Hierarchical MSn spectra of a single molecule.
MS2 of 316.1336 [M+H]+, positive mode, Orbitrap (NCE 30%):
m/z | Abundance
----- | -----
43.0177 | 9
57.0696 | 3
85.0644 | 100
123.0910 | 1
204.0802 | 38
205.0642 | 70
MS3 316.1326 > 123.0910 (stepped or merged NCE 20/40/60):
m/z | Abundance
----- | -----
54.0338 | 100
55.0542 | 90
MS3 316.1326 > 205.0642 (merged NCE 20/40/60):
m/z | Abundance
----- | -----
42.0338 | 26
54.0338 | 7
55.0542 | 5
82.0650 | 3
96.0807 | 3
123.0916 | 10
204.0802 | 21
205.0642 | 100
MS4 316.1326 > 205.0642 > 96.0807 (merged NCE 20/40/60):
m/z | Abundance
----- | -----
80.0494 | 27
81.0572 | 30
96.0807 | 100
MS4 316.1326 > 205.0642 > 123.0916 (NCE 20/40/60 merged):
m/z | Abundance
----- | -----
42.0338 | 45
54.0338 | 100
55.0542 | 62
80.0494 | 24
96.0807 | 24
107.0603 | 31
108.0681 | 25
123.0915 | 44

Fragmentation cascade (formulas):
C13H22N3O4S+ -(C6H11NO4S)-> C7H11N2+
Formula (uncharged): C13H21N3O4S. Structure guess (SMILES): CC(C)c1nc(S(=O)(=O)NC(=O)C2OCCC2C)cn1C.
